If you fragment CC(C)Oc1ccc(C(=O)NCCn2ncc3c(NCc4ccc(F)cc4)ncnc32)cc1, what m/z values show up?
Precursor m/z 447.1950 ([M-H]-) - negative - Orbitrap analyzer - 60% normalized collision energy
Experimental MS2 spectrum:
119.036 (70), 133.039 (560), 162.055 (33), 242.085 (999), 268.100 (56), 283.112 (44), 285.128 (145), 321.147 (51)
